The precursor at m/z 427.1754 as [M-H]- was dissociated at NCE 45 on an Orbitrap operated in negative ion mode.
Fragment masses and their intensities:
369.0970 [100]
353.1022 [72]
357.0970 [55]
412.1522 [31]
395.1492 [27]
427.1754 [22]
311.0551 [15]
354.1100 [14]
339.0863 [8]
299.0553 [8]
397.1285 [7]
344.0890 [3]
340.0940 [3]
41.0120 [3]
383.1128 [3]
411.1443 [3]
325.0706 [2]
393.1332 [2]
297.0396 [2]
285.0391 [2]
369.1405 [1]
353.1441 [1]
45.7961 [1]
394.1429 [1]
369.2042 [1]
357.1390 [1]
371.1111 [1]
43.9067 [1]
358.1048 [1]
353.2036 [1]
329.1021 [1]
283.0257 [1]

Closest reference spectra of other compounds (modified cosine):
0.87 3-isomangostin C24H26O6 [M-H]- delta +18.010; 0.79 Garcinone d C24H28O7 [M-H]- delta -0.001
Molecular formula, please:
C24H28O7
Which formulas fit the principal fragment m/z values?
412.1522 C23H24O7-, 395.1492 C23H23O6-, 357.0970 C19H17O7-, 354.1100 C20H18O6-, 353.1022 C20H17O6-, 339.0863 C19H15O6-, 311.0551 C17H11O6-, 299.0553 C16H11O6-
What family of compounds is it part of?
Organoheterocyclic compounds > Benzopyrans
Which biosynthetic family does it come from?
Shikimates and Phenylpropanoids / Xanthones
Give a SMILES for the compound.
COc1c(O)cc2oc3cc(O)c(CCC(C)(C)O)c(O)c3c(=O)c2c1CC=C(C)C
Which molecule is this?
Cratoxylone
